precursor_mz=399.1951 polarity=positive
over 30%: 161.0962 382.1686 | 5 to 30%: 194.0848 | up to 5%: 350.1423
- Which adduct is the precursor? [M+NH4]+
- Elemental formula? C19H27NO5S
- Main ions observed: 382.1686 C19H28NO5S+, 350.1423 C18H24NO4S+, 194.0848 C7H16NO3S+, 161.0962 C11H13O+
- Neutral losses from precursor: H3N (ammonia from the adduct) to 382.1686
- Index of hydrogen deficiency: 7
- Resolved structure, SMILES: COCCN(C(=O)C1CC(C)(C)Oc2ccccc21)C1CCS(=O)(=O)C1
- MS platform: Orbitrap ID-X
- Energy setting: NCE 15%
